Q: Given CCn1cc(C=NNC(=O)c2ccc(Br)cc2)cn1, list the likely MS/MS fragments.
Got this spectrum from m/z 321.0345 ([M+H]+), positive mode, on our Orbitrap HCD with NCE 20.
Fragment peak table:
94.040	50 [C4H4N3+]
97.076	167 [C5H9N2+]
122.071	924 [C6H8N3+]
181.960	22 [C7H5BrN+]
182.944	679 [C7H4BrO+]
199.970	74 [C7H7BrNO+]
224.966	22 [C8H6BrN2O+]
303.023	21 [C13H12BrN4+]
321.034	999 [C13H14BrN4O+]
